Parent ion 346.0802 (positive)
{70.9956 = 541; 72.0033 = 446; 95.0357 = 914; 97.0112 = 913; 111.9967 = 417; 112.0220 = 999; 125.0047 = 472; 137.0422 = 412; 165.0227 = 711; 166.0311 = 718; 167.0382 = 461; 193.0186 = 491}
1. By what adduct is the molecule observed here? [M+H]+
2. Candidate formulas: C15H15N5OS2 (+3.2 ppm), C11H21ClFN3O2S2 (-5.4 ppm), C9H20ClN5O3S2 (+9.6 ppm); 96 CHNOPSFCl formulas within 10 ppm
3. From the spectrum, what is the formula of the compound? C15H15N5OS2
4. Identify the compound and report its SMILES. Cc1nc(-c2nnc[nH]2)sc1C(=O)N1CCCC1c1cccs1
5. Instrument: Bruker timsTOF Pro 2
6. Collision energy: 60 eV
7. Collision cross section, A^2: 176.1
